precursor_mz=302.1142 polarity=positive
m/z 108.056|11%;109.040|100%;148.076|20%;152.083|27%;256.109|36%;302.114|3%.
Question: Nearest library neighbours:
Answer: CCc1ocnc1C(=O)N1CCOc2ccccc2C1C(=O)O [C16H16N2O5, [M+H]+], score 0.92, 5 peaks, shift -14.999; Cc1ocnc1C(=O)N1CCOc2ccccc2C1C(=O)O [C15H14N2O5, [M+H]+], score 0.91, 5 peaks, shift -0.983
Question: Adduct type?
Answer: [M+H]+
Question: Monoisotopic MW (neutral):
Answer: 301.1063
Question: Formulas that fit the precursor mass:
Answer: C7H17ClFN7O3 (+1.3 ppm), C15H15N3O4 (+2.2 ppm), C11H21ClFNO5 (-7.7 ppm); 38 CHNOPSFCl formulas within 10 ppm
Question: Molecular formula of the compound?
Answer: C15H15N3O4
Question: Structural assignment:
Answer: Cn1ccc(C(=O)N2CCOc3ccccc3C2C(=O)O)n1
Question: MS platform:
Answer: Bruker timsTOF Pro 2
Question: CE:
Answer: 20/40/60 eV combined
Question: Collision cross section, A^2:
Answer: 164.3
